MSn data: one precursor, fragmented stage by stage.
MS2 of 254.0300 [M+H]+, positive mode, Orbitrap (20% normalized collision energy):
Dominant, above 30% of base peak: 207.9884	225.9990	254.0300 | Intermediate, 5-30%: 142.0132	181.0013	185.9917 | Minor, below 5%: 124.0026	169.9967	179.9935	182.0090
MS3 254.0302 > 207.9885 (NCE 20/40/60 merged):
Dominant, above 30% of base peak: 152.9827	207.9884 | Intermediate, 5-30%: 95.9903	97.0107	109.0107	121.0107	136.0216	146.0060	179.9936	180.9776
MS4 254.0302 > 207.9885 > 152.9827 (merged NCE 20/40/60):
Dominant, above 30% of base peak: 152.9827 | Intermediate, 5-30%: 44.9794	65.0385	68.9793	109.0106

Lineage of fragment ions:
C11H12NO2S2+ -(C2H6O)-> C9H6NOS2+ -(C2HNO)-> C7H5S2+
- Elemental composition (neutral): C11H11NO2S2
- In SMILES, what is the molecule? CCOC(=O)c1c(-c2cccs2)csc1N
